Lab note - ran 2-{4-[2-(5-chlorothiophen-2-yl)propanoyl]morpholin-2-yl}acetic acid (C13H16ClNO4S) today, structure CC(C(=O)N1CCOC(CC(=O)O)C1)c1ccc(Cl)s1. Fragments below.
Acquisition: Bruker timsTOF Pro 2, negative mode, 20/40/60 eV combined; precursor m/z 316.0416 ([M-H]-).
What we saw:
[236.075,100%] = C12H14NO2S-
[144.066,68%] = C6H10NO3-
[280.065,61%] = C13H14NO4S-
[153.002,45%]
[109.013,35%] = C6H5S-
[316.042,20%] = C13H15ClNO4S-
[149.042,10%]
[164.017,8%] = C8H6NOS-
[220.098,8%]
[108.004,8%] = C6H4S-
[133.067,6%]
[246.075,6%]
[206.064,5%] = C11H12NOS-
[192.048,3%] = C10H10NOS-
[196.043,3%] = C9H10NO2S-
[108.008,3%] = C5H2NO2-
Ion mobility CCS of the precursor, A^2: 171.9
